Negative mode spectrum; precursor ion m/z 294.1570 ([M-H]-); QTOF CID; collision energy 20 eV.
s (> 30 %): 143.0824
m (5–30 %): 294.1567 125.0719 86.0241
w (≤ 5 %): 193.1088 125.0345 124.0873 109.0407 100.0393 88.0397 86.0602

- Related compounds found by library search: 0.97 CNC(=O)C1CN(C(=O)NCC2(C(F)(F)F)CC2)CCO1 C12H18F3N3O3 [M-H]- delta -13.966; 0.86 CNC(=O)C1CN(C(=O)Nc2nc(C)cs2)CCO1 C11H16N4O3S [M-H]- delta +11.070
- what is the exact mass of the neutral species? 295.1644
- Which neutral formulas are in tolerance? C11H23F2N5S (+0.2 ppm), C13H21N5O3 (-0.6 ppm), C8H22ClN9O (+2.3 ppm), C13H24ClF2N3 (+5.4 ppm), C13H21F4N3 (-9.8 ppm); 13 CHNOPSFCl formulas within 10 ppm
- Which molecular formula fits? C13H21N5O3
- Determine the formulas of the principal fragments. 143.0824 C6H11N2O2-; 125.0719 C6H9N2O-; 88.0397 C3H6NO2-; 86.0602 C4H8NO-; 86.0241 C3H4NO2-
- double_bond_equivalents: 6
- Elucidated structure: CCc1cc(NC(=O)N2CCOC(C(=O)NC)C2)n(C)n1
